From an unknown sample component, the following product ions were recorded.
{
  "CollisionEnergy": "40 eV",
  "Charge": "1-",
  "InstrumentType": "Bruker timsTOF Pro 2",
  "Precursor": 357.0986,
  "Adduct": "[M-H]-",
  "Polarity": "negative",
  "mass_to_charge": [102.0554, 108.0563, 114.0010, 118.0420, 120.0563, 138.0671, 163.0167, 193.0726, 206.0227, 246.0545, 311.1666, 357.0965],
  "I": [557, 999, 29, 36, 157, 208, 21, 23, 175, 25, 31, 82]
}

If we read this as [M-H]-, the neutral should be 357.0986 + 1.0073 = 358.1059 Da.
formula_candidates=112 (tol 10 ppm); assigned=C15H14F4N4O2; error=+1.6 ppm; rdbe=9
Annotated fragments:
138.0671 C6H8N3O-, loss of C9H5F4NO
120.0563 C6H6N3-, loss of C9H7F4NO2
108.0563 C5H6N3-, loss of C10H7F4NO2
Annotation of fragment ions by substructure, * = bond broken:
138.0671 *C1CCOC1c1ncn[nH]1
ID: N(CC1CCOC1c1ncn[nH]1)C(=O)c1ccc(F)c(C(F)(F)F)c1  FORMULA: C15H14F4N4O2
